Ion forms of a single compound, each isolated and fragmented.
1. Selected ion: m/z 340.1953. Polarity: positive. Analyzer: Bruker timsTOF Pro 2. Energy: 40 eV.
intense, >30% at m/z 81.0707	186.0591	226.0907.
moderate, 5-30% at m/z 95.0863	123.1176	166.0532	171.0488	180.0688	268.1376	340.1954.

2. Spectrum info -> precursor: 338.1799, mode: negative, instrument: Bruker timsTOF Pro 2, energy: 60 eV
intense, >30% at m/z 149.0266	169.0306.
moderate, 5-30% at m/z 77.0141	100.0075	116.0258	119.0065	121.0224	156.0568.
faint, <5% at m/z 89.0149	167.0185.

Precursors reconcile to 339.1880 from 340.1953 as [M+H]+; 339.1872 from 338.1799 as [M-H]-.
FORMULA: C16H23F2N5O
FRAGMENTS: from the [M+H]+ precursor, 226.0907 C9H10F2N5+; 186.0591 C6H6F2N5+; 171.0488 C6H5F2N4+; 123.1176 C9H15+; 81.0707 C6H9+
SMILES: CCC1(CC)C(Nc2ccc3nnc(C(F)F)n3n2)C(C)C1OC
